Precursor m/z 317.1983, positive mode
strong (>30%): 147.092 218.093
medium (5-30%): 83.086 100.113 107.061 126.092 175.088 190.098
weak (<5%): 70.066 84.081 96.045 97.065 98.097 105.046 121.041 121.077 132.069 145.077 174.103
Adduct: [M+H]+
Formula: C17H24N4O2
Smiles: CCC1CCN(C(=O)NC2CCCN(c3cccnc3)C2=O)C1
Name: 3-ethyl-N-[2-oxo-1-(pyridin-3-yl)piperidin-3-yl]pyrrolidine-1-carboxamide
Instrument: Bruker timsTOF Pro 2
Collision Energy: 40 eV
Ccs: 182.0
